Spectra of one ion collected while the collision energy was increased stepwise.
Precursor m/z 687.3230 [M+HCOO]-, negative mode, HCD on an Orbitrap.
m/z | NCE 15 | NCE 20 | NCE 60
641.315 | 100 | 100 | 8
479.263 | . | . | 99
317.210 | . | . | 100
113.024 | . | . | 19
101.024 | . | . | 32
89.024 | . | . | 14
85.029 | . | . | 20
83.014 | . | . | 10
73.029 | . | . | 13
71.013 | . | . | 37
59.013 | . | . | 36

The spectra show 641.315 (C32H49O13-) as the strongest signal at low energy, with 317.210 (C20H29O3-) taking its place at high energy.
- Molecular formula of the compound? C32H50O13
- Known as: Steviolbioside
- Deduced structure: C=C1CC23CCC4C(C)(C(=O)O)CCCC4(C)C2CCC1(OC1OC(CO)C(O)C(O)C1OC1OC(CO)C(O)C(O)C1O)C3
- Which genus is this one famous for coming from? Stevia
